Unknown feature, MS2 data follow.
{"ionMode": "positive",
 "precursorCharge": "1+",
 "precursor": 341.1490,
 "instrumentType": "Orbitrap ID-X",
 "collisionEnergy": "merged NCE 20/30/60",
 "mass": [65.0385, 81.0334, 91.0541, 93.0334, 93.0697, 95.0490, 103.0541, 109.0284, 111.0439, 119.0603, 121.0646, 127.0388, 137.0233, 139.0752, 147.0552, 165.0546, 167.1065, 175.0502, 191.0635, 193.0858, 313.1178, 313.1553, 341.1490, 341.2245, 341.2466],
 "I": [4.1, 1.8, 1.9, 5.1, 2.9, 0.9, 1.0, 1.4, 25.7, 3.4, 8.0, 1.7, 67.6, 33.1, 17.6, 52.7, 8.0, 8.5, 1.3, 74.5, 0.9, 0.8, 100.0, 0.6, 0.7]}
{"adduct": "[M+H]+", "neutral_mass": "340.1423", "formula": "C19H20N2O4", "rdbe": "11", "smiles": "O(CC)c1ccc(C(=O)Nc2ccc3c(c2)CC(=O)N3)cc1OCC"}
